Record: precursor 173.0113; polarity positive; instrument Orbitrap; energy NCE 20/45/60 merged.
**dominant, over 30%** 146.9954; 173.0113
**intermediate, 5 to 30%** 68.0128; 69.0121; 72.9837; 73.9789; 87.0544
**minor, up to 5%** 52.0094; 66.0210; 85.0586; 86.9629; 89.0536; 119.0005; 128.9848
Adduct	[M+H]+
Formula	C6H5ClN2O2
Smiles	C1COc2nnc(Cl)cc2O1
